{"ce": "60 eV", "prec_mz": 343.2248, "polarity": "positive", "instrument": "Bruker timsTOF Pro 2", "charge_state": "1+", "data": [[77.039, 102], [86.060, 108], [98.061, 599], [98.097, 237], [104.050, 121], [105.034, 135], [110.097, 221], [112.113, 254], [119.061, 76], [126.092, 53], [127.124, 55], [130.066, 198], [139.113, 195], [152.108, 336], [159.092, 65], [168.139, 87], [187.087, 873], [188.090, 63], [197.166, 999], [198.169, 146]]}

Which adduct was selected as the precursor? [M+H]+. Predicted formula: C18H26N6O. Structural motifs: amide, primary amine, benzene ring, pyrrolidine. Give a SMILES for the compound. c1ccc(-c2nnn(CCCC(=O)N3CC(C)C(C)(CN)C3)n2)cc1.
